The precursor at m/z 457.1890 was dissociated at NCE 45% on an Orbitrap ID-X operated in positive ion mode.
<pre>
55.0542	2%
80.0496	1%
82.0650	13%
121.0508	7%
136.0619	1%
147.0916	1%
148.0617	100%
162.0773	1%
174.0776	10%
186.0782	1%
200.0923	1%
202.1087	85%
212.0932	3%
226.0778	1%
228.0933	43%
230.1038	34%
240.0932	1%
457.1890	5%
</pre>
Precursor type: [M+H]+. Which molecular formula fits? C24H21FN8O. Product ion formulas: 230.1038 C11H12N5O+; 228.0933 C13H11FN3+; 202.1087 C10H12N5+; 148.0617 C6H6N5+; 82.0650 C5H8N+. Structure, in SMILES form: c1cc2nncn2nc1N1CCC(C(=O)Nc2ccc3nc(-c4cccc(F)c4)[nH]c3c2)CC1.
